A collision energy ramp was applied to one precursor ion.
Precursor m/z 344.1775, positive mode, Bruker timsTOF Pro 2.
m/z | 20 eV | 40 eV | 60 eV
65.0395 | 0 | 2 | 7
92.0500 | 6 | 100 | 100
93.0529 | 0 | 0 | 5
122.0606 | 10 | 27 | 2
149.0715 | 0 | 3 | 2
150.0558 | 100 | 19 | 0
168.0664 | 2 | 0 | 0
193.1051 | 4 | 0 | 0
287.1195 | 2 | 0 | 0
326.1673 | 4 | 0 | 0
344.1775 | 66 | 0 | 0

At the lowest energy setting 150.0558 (C8H8NO2+) is the base peak; at the highest, 92.0500 (C6H6N+) is.
Question: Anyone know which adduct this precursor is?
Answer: [M+H]+
Question: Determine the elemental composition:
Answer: C19H22FN3O2
Question: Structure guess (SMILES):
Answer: COc1cc(C)cnc1C(=O)N1CCN(c2cccc(F)c2)CC1C
